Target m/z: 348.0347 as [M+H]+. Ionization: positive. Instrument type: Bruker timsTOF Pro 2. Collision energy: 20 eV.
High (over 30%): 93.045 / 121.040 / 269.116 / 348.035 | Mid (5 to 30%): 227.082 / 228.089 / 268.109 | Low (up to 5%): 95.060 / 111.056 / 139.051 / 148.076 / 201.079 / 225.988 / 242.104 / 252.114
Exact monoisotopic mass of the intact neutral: 347.0269. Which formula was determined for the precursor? C15H15BrN3O2+. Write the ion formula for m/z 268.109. C15H14N3O2+. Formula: C15H14BrN3O2. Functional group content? amide; benzene ring; aryl bromide. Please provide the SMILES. Cc1cnc(C(=O)N2CC(C)Oc3ccc(Br)cc32)cn1.
